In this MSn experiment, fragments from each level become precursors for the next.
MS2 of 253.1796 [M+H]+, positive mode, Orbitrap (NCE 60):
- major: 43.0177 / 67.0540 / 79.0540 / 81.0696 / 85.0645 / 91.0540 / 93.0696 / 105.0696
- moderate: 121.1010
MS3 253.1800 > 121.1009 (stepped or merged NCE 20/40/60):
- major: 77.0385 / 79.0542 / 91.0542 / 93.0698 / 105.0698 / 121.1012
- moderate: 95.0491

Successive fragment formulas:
C15H25O3+ -(C6H12O3)-> C9H13+
Molecular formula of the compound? C15H24O3. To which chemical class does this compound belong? Lipids and lipid-like molecules > Fatty Acyls > Fatty acids and conjugates. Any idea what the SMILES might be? C=C(C=CC(CCC(=O)O)C(C)C)CCC(C)=O. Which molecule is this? (4S)-7-methylidene-10-oxo-4-(propan-2-yl)undec-5-enoic acid.
